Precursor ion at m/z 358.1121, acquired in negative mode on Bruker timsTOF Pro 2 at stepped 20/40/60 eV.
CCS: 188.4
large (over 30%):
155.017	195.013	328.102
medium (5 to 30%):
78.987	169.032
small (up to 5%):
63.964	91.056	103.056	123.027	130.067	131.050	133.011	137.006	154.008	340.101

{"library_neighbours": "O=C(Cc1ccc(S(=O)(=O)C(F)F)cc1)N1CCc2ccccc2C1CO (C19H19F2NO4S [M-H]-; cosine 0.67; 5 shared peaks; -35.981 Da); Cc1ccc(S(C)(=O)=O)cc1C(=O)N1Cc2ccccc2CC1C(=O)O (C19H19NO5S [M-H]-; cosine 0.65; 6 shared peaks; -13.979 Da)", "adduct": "[M-H]-", "candidate_formulas": "C19H21NO4S (+0.7 ppm), C20H14FN5O (+3.2 ppm), C17H18FN5OS (-6.2 ppm); 83 CHNOPSFCl formulas within 10 ppm", "formula": "C19H21NO4S", "neutral_losses": "CH2O (formaldehyde) to 328.102", "smiles": "CS(=O)(=O)c1ccccc1CC(=O)N1CCc2ccccc2C1CO"}
